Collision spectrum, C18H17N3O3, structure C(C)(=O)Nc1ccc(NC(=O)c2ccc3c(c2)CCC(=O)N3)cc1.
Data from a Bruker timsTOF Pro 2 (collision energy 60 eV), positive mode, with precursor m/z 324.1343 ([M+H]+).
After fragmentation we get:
<peaks>
77.0386 (94) "C6H5+";
91.0543 (378) "C7H7+";
92.0492 (23) "C6H6N+";
104.0495 (278) "C7H6N+";
107.0607 (71) "C6H7N2+";
116.0498 (31) "C8H6N+";
117.0577 (365) "C8H7N+";
118.0652 (999) "C8H8N+";
132.0439 (53) "C8H6NO+";
146.0602 (435) "C9H8NO+";
174.0552 (578) "C10H8NO2+"
</peaks>
Collision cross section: 186.5
